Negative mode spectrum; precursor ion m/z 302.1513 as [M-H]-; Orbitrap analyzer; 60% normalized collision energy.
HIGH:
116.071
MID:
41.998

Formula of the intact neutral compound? C16H21N3O3. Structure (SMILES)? CC(C)C(NC(=O)NCCc1c[nH]c2ccccc12)C(=O)O.
